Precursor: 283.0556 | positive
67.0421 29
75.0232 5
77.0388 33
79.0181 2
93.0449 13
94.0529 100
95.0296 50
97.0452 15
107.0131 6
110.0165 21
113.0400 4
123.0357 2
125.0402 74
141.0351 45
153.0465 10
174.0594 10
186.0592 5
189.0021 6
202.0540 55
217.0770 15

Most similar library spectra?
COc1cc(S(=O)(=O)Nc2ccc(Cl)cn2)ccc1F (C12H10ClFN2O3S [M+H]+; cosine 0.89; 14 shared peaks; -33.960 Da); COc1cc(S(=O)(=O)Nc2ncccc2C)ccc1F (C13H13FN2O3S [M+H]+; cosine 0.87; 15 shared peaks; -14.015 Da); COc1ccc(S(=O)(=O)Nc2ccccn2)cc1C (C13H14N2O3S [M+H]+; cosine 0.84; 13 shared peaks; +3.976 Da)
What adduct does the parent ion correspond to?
[M+H]+
Best-fit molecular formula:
C12H11FN2O3S
What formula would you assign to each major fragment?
125.0402 C7H6FO+, 110.0165 C6H3FO+, 95.0296 C6H4F+, 94.0529 C5H6N2+, 77.0388 C6H5+
Q: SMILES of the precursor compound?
COc1cc(S(=O)(=O)Nc2ccccn2)ccc1F
MS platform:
Bruker timsTOF Pro 2
Energy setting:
40 eV
CCS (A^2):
159.9
